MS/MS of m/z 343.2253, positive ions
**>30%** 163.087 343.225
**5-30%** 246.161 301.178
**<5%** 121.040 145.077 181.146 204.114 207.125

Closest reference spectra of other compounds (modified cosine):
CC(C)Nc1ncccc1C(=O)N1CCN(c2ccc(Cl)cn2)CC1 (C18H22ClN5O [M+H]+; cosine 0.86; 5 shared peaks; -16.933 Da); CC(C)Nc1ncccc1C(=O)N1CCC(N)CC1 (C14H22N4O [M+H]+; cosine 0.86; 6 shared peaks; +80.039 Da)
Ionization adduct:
[M+H]+
Exact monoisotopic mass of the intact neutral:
342.2168
Neutral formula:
C18H26N6O
Major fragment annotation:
301.178 C15H21N6O+; 246.161 C14H20N3O+; 163.087 C9H11N2O+
Predicted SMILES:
Cc1nc(C)n(C2CCCN(C(=O)c3cccnc3NC(C)C)C2)n1
Instrument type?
Bruker timsTOF Pro 2
CE:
20 eV
Collision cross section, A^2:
183.4
